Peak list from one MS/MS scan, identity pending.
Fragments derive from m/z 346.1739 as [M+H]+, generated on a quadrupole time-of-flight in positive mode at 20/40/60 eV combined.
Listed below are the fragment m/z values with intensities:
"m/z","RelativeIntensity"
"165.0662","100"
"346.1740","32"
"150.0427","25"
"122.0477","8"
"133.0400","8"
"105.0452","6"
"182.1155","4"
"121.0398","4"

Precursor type [M+H]+; M(neutral) = 346.1739 - 1.0073 = 345.1666 Da.
formula_candidates=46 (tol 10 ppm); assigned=C16H22F3N3O2; error=+0.6 ppm; rdbe=6
Product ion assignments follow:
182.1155 C8H15F3N+, loss of C8H8N2O2
165.0662 C8H9N2O2+, loss of C8H14F3N
150.0427 C7H6N2O2+, loss of C9H17F3N
133.0400 C7H5N2O+, loss of C9H18F3NO
122.0477 C6H6N2O+, loss of C10H17F3NO
121.0398 C6H5N2O+, loss of C10H18F3NO
105.0452 C6H5N2+, loss of C10H18F3NO2
These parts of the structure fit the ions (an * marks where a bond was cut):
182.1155 *N1CCC(C(F)(F)F)C(C)(C)C1
165.0662 *C(=O)Nc1ccc(OC)nc1C
133.0400 *C(=O)Nc1ccc(*)nc1C
105.0452 *Nc1ccc(*)nc1C
Record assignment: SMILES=COc1ccc(NC(=O)N2CCC(C(F)(F)F)C(C)(C)C2)c(C)n1; formula=C16H22F3N3O2
